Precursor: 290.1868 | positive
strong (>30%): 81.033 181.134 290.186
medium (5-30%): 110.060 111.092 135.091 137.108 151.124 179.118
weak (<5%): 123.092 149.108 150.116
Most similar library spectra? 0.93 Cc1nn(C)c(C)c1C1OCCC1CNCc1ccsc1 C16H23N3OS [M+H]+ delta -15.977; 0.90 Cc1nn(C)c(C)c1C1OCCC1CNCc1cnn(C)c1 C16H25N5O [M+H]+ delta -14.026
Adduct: [M+H]+
Empirical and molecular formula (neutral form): C16H23N3O2
Which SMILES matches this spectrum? Cc1nn(C)c(C)c1C1OCCC1CNCc1ccco1
Instrument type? Bruker timsTOF Pro 2
CE: stepped 20/40/60 eV
Collision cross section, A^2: 164.0
